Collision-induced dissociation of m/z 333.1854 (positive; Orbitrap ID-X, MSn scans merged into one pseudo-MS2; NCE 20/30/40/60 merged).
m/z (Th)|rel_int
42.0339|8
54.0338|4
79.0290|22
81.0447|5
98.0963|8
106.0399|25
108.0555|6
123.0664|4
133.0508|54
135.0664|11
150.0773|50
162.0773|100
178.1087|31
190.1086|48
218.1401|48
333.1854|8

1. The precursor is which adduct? [M+H]+
2. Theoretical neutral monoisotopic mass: 332.1783
3. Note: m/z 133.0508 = C6H5N4+
4. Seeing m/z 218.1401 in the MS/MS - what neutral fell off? C5H9NS
5. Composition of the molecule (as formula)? C16H24N6S
6. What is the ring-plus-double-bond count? 8
7. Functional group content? tertiary amine; thioether; imidazole; pyrimidine
8. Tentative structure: Cn1cnc2c(N3CCCN(C4CCSCC4)CC3)ncnc21
